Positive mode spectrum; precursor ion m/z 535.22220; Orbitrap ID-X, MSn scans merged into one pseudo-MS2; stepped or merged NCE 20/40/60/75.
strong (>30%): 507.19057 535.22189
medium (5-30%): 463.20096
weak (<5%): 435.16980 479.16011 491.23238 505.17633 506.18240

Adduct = [M]+
Formula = C33H31N2O5+
Fragments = 507.19057 C31H27N2O5+, 491.23238 C32H31N2O3+, 479.16011 C29H23N2O5+, 463.20096 C30H27N2O3+, 435.16980 C28H23N2O3+
Class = 1-benzopyrans
Smiles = c1(C(=O)O)cc(C(=O)O)ccc1C1=c2cc3c4c(c2Oc2c1cc1c5c2CCCN5CCC1)CCC[N+]=4CCC3
